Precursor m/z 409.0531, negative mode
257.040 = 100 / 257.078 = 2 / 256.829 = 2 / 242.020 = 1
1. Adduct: [M+HCOO]-
2. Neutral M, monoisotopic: 364.0551
3. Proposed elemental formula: C16H16N2O4S2
4. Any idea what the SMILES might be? COc1ccc(-c2cc3ncn(CCS(C)(=O)=O)c(=O)c3s2)cc1
5. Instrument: Bruker timsTOF Pro 2
6. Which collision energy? 20 eV
7. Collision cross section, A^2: 201.1
